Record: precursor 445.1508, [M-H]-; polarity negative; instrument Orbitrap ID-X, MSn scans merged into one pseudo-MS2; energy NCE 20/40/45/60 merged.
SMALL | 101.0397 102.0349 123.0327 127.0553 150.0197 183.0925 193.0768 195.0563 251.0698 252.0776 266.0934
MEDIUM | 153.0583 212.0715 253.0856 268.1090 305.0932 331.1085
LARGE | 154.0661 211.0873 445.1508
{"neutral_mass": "446.1590", "candidate_formulas": "C17H32Cl2N2O7 (-1.3 ppm), C15H27ClF3N6O2P (+1.6 ppm), C24H22N4O5 (-2.1 ppm); 125 CHNOPSFCl formulas within 5 ppm", "formula": "C24H22N4O5", "fragments": "268.1090 C15H14N3O2-, 266.0934 C15H12N3O2-, 252.0776 C14H10N3O2-, 102.0349 C7H4N-", "smiles": "Cn1c(=O)c2cc(C(=O)Nc3ccc4c(c3)OCCO4)n(Cc3ccccc3)c2n(C)c1=O"}
